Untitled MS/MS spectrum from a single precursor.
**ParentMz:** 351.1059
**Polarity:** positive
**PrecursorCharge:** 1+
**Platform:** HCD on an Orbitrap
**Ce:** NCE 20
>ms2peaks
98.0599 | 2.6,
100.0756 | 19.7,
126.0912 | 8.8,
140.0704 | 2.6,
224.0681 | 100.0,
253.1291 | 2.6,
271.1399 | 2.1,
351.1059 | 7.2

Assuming [M+H]+, what neutral mass results? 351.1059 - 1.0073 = 350.0986 Da.
Mass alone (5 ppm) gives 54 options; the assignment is C11H19N4O7P, error -1.5 ppm, RDBE 5.
Assigned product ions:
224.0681 C7H15NO5P+, loss of C4H5N3O2
126.0912 C7H12NO+, loss of C4H8N3O6P
100.0756 C5H10NO+, loss of C6H10N3O6P; methylene-morpholinium
Fragmentation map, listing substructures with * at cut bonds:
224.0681 *CC(CN1CCOCC1)OP(=O)(O)O
126.0912 *CC(*)CN1CCOCC1
100.0756 *CN1CCOCC1
The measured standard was Dextrorotation nimorazole phosphate ester (C11H19N4O7P), SMILES OP(=O)(O)OC(CN1CCOCC1)Cn1c([N+](=O)[O-])cnc1C.
